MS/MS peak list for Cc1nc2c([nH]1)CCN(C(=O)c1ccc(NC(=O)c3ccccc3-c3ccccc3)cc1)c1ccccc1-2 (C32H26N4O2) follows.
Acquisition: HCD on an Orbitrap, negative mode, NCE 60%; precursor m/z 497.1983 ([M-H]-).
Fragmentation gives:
'92.050' '5' (C6H6N-), '116.050' '5' (C8H6N-),
'122.024' '6', '157.077' '4' (C10H9N2-),
'171.093' '8' (C11H11N2-), '181.077' '6' (C12H9N2-),
'182.072' '25' (C11H8N3-), '196.087' '13' (C12H10N3-),
'198.103' '100' (C12H12N3-), '224.082' '19' (C13H10N3O-),
'271.100' '8', '316.108' '3' (C19H14N3O2-),
'325.109' '3' (C20H13N4O-), '343.119' '28' (C20H15N4O2-)
